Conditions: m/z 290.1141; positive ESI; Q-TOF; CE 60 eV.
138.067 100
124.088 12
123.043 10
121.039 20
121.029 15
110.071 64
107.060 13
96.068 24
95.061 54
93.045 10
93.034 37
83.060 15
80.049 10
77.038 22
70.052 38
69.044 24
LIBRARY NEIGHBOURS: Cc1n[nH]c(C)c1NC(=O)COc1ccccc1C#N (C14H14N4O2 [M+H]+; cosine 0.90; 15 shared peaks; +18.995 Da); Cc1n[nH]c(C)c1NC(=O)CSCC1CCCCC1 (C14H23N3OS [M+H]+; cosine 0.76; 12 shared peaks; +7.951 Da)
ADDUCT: [M+H]+
NEUTRAL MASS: 289.1063
FORMULA: C14H15N3O4
FRAGMENTS: 138.067 C6H8N3O+; 110.071 C5H8N3+; 95.061 C5H7N2+
DIAGNOSTIC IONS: 77.038 = phenyl
RDBE: 9
GROUPS: carboxylic acid, amide, benzene ring, pyrazole
SMILES: Cc1n[nH]c(C)c1NC(=O)COc1cccc(C(=O)O)c1
NAME: 3-{[(3,5-dimethyl-1H-pyrazol-4-yl)carbamoyl]methoxy}benzoic acid
